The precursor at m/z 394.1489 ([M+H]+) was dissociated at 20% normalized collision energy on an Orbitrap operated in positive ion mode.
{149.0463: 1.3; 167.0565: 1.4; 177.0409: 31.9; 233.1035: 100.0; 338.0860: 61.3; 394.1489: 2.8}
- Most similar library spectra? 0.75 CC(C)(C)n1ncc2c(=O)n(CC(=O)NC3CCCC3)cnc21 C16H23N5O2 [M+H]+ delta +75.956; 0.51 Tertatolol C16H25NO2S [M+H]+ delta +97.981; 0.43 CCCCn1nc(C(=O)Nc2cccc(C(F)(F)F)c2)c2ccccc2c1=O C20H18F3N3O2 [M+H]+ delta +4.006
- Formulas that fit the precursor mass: C10H20ClF4N9O (+0.2 ppm), C18H18F3N5O2 (+0.9 ppm), C17H22F3NO6 (+4.3 ppm); 63 CHNOPSFCl formulas within 5 ppm
- Formula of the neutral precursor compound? C18H18F3N5O2
- Losses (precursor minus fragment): C4H8 (butene) to 338.0860
- Assigned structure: CC(C)(C)n1ncc2c(=O)n(CC(=O)Nc3ccccc3C(F)(F)F)cnc21
